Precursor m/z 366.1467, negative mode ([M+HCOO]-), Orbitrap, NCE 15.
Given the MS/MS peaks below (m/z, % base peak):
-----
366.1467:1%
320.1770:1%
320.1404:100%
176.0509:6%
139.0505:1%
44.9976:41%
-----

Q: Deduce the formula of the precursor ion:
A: C17H21FN3O5-
Q: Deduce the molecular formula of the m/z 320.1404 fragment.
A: C16H19FN3O3-
Q: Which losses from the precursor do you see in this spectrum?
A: CH2O2 (formic acid from the adduct) to 320.1404
Q: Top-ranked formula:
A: C16H20FN3O3
Q: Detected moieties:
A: lactam, alcohol, urea, benzene ring, piperidine, aryl fluoride
Q: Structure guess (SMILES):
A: O=C(NC1CC(=O)N(c2cccc(F)c2)C1)N1CCC(O)CC1
